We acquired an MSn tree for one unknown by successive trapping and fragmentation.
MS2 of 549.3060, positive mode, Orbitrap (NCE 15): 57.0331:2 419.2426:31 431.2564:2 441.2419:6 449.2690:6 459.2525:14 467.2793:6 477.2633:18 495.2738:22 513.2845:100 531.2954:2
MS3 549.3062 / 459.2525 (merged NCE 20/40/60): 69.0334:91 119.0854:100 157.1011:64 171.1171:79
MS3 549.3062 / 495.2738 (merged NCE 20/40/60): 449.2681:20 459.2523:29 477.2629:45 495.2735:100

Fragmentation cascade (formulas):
C30H45O9+, minus H6O3 gives C30H39O6+
Question: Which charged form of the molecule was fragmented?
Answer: [M+H]+
Question: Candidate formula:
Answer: C30H44O9
Question: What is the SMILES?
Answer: CC(CC(=O)CC(C)(O)C1CC(=O)C2(C)C3=C(C(=O)C(O)C12C)C1(C)CCC(O)C(C)(C)C1CC3O)C(=O)O
Question: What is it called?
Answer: 20-Hydroxylganoderic acid G
